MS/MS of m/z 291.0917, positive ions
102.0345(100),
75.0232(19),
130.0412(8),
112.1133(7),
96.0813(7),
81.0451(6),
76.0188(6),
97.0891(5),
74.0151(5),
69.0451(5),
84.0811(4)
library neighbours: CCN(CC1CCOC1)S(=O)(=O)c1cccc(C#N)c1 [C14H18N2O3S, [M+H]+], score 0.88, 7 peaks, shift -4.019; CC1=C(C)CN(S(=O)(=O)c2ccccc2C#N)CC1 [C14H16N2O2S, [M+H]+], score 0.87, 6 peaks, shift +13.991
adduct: [M+H]+
candidate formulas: C13H14N4O2S (+2.3 ppm), C12H16ClF5 (-5.7 ppm), C6H14F3N6O2P (-8.2 ppm); 47 CHNOPSFCl formulas within 10 ppm
formula: C13H14N4O2S
smiles: CC(Cn1cccn1)NS(=O)(=O)c1cccc(C#N)c1
instrument: Bruker timsTOF Pro 2
collision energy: 60 eV
ccs: 166.3
